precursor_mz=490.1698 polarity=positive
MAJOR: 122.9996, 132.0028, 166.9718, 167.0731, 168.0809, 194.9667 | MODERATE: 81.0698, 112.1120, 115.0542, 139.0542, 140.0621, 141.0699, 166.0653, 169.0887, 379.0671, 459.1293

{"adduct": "[M+H]+", "formula": "C28H28ClN3OS", "fragments": "194.9667 C9H4ClOS+, 168.0809 C12H10N+, 167.0731 C12H9N+, 166.9718 C8H4ClS+, 132.0028 C8H4S+", "smiles": "CNC1CCC(N(Cc2cccc(-c3ccncc3)c2)C(=O)c2sc3ccccc3c2Cl)CC1", "instrument": "Orbitrap ID-X, MSn scans merged into one pseudo-MS2", "collision_energy": "stepped or merged NCE 20/30/40/60"}
